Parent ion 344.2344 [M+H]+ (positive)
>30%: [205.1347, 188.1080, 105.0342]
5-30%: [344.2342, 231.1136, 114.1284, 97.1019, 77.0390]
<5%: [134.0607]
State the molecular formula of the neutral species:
C20H29N3O2
Precursor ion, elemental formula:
C20H30N3O2+
Assign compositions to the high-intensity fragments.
205.1347 C12H17N2O+, 188.1080 C12H14NO+, 105.0342 C7H5O+
Anyone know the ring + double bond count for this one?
8
What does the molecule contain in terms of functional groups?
amide, urea, benzene ring, piperidine
Tentative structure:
CC1(CNC(=O)NC2CCN(C(=O)c3ccccc3)CC2)CCCC1
Instrument:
Bruker timsTOF Pro 2
CE:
stepped 20/40/60 eV
CCS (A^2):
189.3
